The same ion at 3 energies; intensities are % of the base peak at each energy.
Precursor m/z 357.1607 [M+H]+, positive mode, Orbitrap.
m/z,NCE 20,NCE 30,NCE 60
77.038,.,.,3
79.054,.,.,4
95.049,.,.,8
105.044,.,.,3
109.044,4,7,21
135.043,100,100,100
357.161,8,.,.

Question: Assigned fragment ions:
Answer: 135.043 C8H7O2+; 109.044 C7H6F+
Question: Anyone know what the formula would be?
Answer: C20H21FN2O3
Question: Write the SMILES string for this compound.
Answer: COc1ccccc1C(=O)NCC1CC(=O)N(Cc2ccc(F)cc2)C1
